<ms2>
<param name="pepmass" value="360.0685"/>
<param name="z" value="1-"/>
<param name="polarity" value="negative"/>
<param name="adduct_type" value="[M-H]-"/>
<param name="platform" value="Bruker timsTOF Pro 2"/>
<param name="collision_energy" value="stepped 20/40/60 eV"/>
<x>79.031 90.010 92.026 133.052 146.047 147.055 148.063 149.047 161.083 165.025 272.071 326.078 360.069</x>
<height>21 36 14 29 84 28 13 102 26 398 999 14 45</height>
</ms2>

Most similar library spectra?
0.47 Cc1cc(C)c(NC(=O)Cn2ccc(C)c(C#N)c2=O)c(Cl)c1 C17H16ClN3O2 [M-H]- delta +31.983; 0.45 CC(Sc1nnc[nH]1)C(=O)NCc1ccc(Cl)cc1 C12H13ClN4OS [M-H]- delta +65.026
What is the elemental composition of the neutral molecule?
C16H16ClN5OS
Which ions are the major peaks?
165.025 C6H5N4S-
Structure, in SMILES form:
c1(CNC(=O)C(C)Sc2ncnc3c2cnn3C)ccc(Cl)cc1
